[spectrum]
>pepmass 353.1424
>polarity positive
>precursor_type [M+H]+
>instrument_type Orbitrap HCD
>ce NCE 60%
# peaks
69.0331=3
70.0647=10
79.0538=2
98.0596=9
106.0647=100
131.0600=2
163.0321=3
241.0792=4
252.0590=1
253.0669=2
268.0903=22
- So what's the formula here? C19H20N4OS
- Annotation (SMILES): CCc1cc2c(Nc3ccc(CN4CCCC4=O)cc3)ncnc2s1
